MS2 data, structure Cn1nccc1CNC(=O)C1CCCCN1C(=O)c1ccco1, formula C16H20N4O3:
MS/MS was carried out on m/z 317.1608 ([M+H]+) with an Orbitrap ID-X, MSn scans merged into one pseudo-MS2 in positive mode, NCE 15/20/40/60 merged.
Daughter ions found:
67.018 2 C4H3O+
95.013 100 C5H3O2+
178.086 89 C10H12NO2+
206.081 44 C11H12NO3+
